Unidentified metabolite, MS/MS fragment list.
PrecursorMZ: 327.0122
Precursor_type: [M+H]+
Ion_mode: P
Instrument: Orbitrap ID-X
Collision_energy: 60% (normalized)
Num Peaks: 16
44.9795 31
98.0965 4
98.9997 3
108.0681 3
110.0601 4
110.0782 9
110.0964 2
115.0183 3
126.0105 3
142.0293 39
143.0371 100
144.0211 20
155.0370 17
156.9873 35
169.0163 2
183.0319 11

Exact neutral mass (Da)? 326.0047
Ion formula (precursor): C14H13Cl2N2OS+
Neutral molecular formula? C14H12Cl2N2OS
Total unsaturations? 9
Proposed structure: Cc1nc(NC(=O)CSc2ccc(Cl)cc2)ccc1Cl
